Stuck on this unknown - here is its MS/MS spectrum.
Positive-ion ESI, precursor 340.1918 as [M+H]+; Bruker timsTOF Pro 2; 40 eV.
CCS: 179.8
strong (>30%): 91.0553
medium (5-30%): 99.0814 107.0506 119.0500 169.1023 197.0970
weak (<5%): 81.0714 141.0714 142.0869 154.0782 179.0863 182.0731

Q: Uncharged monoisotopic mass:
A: 339.1834
Q: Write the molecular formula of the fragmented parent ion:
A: C21H26NO3+
Q: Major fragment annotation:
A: 197.0970 C14H13O+; 99.0814 C6H11O+; 91.0553 C7H7+
Q: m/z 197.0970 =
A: C14H13O+
Q: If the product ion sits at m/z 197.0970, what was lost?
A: C7H13NO2
Q: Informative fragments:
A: 91.0553 = benzyl/tropylium
Q: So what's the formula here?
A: C21H25NO3
Q: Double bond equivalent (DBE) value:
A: 10
Q: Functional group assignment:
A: amide, benzene ring
Q: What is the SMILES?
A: CC1(C(=O)NCc2ccccc2OCc2ccccc2)CCOCC1
Q: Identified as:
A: N-{[2-(benzyloxy)phenyl]methyl}-4-methyloxane-4-carboxamide
